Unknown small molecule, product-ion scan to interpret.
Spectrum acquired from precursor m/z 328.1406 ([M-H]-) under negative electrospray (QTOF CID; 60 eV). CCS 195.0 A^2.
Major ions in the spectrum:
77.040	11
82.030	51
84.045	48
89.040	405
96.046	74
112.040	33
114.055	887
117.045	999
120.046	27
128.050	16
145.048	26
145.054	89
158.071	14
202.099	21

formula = C16H19N5O3
groups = carboxylic acid; amide; benzene ring; pyrrolidine
smiles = O=C(O)C1CCN(C(=O)CCCn2nnc(-c3ccccc3)n2)C1
